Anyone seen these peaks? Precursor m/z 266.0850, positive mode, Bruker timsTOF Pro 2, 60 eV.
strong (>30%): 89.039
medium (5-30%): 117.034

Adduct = [M+H]+
Candidate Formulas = C13H15NO3S (+1.7 ppm), C11H17F2NS2 (+2.5 ppm), C9H15NO8 (-7.7 ppm); 20 CHNOPSFCl formulas within 10 ppm
Formula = C13H15NO3S
Fragments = 117.034 C8H5O+; 89.039 C7H5+
Groups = sulfonamide; benzene ring; furan
Smiles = CCC1CN(S(=O)(=O)c2cccc3ccoc23)C1
